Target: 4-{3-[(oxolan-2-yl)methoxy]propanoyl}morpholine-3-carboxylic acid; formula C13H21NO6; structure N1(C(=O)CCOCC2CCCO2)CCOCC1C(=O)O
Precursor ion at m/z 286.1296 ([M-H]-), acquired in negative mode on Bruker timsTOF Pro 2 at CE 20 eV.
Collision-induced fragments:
strong (>30%): 286.1310 [C13H20NO6-] 173.0820 [C8H13O4-] 130.0506 [C5H8NO3-] 71.0148 [C3H3O2-]
medium (5-30%): 184.0621 [C8H10NO4-] 140.0716 [C7H10NO2-] 110.0613 [C6H8NO-] 101.0612 [C5H9O2-]
weak (<5%): 83.0503 [C5H7O-]
